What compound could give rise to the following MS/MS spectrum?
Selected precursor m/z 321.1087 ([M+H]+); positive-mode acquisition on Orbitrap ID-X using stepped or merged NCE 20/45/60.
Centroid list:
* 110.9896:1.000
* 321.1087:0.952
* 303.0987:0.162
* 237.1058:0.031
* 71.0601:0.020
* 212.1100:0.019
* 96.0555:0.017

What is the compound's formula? C16H20N2OS2. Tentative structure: CC(C)(C)C1CCc2nc(NC(=O)c3cccs3)sc2C1.
